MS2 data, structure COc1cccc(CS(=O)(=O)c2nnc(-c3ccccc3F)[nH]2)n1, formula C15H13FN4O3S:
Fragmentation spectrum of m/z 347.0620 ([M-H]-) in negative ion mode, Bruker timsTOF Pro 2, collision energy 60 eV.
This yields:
# Dominant [> 30 %]
66.0091 [C2N3-]
# Intermediate [5–30 %]
112.0195,133.0321
# Minor [≤ 5 %]
141.0335
Ion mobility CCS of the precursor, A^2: 187.5
